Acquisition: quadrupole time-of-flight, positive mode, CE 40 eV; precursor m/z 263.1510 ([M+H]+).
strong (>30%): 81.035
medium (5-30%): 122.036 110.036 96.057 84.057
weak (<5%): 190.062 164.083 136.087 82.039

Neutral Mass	262.1430
Precursor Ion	C13H19N4O2+
Fragments	110.036 C4H4N3O+; 84.057 C3H6N3+; 81.035 C5H5O+
Formula	C13H18N4O2
Rdbe	7
Groups	urea; furan; pyrazole
Smiles	C(=O)(NCc1ccoc1)Nc1ccnn1C(C)CC
